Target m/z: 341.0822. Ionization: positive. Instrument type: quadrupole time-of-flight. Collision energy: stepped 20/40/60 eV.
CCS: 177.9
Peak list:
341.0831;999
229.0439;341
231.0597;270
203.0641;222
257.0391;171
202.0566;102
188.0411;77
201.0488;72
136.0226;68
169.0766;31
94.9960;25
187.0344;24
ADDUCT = [M+H]+
FORMULA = C15H12N6O2S
GROUPS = amide, furan, thiophene, pyrimidine
SMILES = Cc1nc(-c2ccco2)nc2sc(C(=O)Nc3nnc[nH]3)c(C)c12
NAME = 2-(furan-2-yl)-4,5-dimethyl-N-(4H-1,2,4-triazol-3-yl)thieno[2,3-d]pyrimidine-6-carboxamide
